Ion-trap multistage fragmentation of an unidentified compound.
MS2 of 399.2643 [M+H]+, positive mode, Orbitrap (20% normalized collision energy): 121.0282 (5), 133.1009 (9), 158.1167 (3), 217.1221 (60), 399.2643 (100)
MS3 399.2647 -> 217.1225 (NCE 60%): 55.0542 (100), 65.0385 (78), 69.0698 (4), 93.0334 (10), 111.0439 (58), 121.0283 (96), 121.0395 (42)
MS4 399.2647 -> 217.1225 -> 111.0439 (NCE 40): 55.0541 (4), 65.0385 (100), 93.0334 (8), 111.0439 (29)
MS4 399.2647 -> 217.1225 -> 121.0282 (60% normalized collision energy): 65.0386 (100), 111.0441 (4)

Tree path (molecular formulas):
C24H35N2O3+ -(C10H18N2O)-> C14H17O2+ -(C8H10)-> C6H7O2+
C24H35N2O3+ -(C10H18N2O)-> C14H17O2+ -(C7H12)-> C7H5O2+
FORMULA: C24H34N2O3
SMILES: O=C(c1ccc(OCC2CCCCC2)cc1)N1CC2(CCNCC2)C2COCC21
